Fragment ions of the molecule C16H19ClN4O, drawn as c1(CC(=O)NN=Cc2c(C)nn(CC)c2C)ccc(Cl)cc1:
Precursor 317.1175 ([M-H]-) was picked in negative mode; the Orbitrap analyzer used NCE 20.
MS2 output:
317.1162  100% <C16H18ClN4O->
125.0155  59%
150.9947  29%
41.9980  3% <CNO->
